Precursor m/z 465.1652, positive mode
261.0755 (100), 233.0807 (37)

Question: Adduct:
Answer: [M+H]+
Question: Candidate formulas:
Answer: C19H25FN8OS2 (+0.5 ppm), C25H24N2O7 (-0.9 ppm), C18H30ClFN6OS2 (-3.4 ppm), C22H29F4O2PS (+3.7 ppm); 150 CHNOPSFCl formulas within 5 ppm
Question: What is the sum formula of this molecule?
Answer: C25H24N2O7
Question: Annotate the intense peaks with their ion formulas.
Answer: 261.0755 C14H13O5+, 233.0807 C13H13O4+
Question: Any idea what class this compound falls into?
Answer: Organic acids and derivatives > Carboxylic acids and derivatives
Question: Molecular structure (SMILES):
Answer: COc1cc2oc(=O)c(CC(=O)NC(Cc3c[nH]c4ccccc34)C(=O)O)c(C)c2cc1OC
Question: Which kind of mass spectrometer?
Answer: Orbitrap ID-X
Question: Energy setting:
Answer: NCE 20
